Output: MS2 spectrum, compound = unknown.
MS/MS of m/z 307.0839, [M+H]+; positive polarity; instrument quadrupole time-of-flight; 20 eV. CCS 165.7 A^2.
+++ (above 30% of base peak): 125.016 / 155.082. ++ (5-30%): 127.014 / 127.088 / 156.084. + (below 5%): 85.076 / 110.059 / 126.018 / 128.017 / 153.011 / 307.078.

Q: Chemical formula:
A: C15H15ClN2O3
Q: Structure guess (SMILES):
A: O=C1CC(N(C(=O)Cc2ccccc2Cl)C2CC2)C(=O)N1
